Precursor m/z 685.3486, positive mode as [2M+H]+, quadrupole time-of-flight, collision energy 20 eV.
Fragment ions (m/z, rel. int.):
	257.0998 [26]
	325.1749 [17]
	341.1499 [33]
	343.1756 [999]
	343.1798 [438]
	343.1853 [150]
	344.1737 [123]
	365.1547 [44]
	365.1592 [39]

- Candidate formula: C18H22N4O3
- formula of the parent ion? C36H45N8O6+
- Top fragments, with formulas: 343.1756 C18H23N4O3+
